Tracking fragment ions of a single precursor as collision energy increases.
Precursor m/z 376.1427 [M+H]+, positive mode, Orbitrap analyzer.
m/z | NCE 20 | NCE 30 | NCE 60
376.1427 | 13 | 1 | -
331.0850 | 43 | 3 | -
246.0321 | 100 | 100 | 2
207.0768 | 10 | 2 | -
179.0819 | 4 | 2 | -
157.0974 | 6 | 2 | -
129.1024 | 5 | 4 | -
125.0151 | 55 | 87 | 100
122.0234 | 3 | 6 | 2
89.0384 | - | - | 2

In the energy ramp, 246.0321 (C13H9ClNO2+) starts as the base peak and 125.0151 (C7H6Cl+) ends as it.
{"formula": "C19H22ClN3O3", "smiles": "CCN(CC(=O)N(C)C)C(=O)c1ccc(=O)n(Cc2ccccc2Cl)c1"}
